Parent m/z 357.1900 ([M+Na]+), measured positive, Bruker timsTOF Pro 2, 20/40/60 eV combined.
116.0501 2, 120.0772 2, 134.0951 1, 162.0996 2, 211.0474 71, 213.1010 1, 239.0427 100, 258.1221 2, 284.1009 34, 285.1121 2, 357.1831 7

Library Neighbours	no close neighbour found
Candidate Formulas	C17H26N4O3 (+0.9 ppm), C15H28F2N4S (+1.5 ppm), C17H34O2S2 (+2.3 ppm), C16H30O7 (+4.9 ppm); 20 CHNOPSFCl formulas within 10 ppm
Formula	C17H26N4O3
Groups	amide; imide; secondary amine; urea; benzene ring
Smiles	CC(C)CNC(=O)NC(=O)CNC(C(=O)N(C)C)c1ccccc1
